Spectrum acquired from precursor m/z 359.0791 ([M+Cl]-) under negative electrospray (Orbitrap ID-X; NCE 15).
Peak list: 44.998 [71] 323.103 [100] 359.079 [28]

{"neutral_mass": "324.1110", "precursor_ion": "C18H16ClN2O4-", "fragments": "323.103 C18H15N2O4-", "neutral_losses": "ClH (hydrogen chloride) to 323.103", "formula": "C18H16N2O4", "rdbe": "12", "groups": "lactam; alcohol; benzene ring", "smiles": "O=C1c2ccccc2C(O)N1CCN1C(=O)c2ccccc2C1O"}
